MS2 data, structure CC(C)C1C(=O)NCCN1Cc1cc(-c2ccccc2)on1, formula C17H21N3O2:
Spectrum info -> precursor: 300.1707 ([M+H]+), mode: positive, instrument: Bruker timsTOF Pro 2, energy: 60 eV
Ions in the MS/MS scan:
>30%: m/z 77.039 [C6H5+] 105.034 115.055 84.081 [C5H10N+] 103.055 132.081 [C9H10N+]
5-30%: m/z 98.097 [C6H12N+] 130.065 [C9H8N+] 91.055 117.070 127.123 [C7H15N2+] 127.055 144.057 [C8H6N3+] 117.058 [C8H7N+] 144.081 160.076 [C10H10NO+]
